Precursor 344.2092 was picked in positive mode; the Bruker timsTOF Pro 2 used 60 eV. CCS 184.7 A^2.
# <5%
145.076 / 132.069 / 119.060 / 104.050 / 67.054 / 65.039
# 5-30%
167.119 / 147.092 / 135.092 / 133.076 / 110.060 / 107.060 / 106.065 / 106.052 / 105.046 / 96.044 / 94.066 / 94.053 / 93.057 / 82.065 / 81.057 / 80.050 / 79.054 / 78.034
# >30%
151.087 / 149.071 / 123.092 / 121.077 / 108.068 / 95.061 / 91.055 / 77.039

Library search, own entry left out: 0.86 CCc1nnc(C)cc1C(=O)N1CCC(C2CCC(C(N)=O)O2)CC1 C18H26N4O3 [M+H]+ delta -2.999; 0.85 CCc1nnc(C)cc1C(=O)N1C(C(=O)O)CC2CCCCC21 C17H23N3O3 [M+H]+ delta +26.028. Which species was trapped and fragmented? [M+H]+. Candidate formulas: C17H30ClN3O2 (-2.1 ppm), C18H25N5O2 (+3.2 ppm), C18H33NOS2 (+4.6 ppm), C15H29ClF3N3 (+5.0 ppm), C13H25F4N5O (+7.0 ppm); 27 CHNOPSFCl formulas within 10 ppm. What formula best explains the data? C18H25N5O2. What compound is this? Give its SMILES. CCc1nnc(C)cc1C(=O)N1CC(COC)C(c2cnn(C)c2)C1. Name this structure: 3-ethyl-4-[(3S,4R)-3-(methoxymethyl)-4-(1-methyl-1H-pyrazol-4-yl)pyrrolidine-1-carbonyl]-6-methylpyridazine.
